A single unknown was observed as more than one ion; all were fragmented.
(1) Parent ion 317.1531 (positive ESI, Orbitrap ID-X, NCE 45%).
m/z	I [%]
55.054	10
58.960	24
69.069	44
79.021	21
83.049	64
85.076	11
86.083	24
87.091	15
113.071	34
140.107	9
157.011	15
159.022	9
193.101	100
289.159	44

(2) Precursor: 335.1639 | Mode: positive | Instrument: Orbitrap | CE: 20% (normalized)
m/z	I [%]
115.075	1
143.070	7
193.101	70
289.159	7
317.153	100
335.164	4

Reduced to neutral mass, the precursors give 334.1564 from 317.1531 as [M+H-H2O]+, 334.1566 from 335.1639 as [M+H]+.
formula	C14H26N2O5S
fragments	from the [M+H]+ precursor, 317.153 C14H25N2O4S+; 289.159 C13H25N2O3S+; 193.101 C7H17N2O2S+; 143.070 C7H11O3+
smiles	C(C(=O)O)C(C)(C)CC(=O)N1CCN(S(=O)(=O)CCC)CC1
